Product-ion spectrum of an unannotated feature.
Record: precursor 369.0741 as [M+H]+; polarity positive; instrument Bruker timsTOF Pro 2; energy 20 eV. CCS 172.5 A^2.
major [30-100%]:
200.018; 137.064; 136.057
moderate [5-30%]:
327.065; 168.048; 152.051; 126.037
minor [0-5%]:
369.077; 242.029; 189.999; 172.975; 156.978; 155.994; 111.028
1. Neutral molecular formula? C16H17FN2O3S2
2. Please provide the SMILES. CC(=O)NCCc1ccc(S(=O)(=O)N2CCc3c(F)cccc32)s1
